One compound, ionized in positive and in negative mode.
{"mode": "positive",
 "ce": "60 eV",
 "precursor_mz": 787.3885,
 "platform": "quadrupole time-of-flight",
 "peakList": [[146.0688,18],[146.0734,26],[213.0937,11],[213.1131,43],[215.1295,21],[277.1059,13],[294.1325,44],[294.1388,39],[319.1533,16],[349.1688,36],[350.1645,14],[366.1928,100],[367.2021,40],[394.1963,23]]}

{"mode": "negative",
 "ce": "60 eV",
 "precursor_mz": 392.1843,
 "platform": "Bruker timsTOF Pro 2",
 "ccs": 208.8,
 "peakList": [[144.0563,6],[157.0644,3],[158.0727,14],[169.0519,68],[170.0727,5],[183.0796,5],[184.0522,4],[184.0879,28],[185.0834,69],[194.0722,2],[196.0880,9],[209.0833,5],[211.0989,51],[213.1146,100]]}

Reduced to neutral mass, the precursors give 393.1906 from 787.3885 as [2M+H]+, 393.1916 from 392.1843 as [M-H]-.
- Which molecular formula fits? C20H23N7O2
- Top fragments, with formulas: from the [2M+H]+ precursor, 215.1295 C12H15N4+; 213.1131 C12H13N4+
- Best-matching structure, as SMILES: CC1(Cn2cc(C(=O)N3CCCC3c3nc(-c4ccccc4)n[nH]3)nn2)COC1
